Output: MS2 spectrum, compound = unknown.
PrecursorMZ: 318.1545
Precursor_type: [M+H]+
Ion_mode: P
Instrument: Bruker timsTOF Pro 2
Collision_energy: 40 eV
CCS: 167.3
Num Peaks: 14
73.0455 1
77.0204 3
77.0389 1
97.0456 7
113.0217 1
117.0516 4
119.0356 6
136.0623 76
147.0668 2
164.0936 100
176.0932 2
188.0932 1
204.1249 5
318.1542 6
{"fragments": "164.0936 C7H10N5+, 136.0623 C5H6N5+, 119.0356 C5H3N4+", "diagnostic_ions": "136.0623 = protonated adenine", "formula": "C13H18F3N5O", "rdbe": "6", "groups": "alcohol; aniline nitrogen; imidazole; pyrimidine; trifluoromethyl", "name": "(2S,3S)-3-[(9-ethyl-9H-purin-6-yl)amino]-1,1,1-trifluoro-4-methylpentan-2-ol", "smiles": "CCn1cnc2c(NC(C(C)C)C(O)C(F)(F)F)ncnc21"}
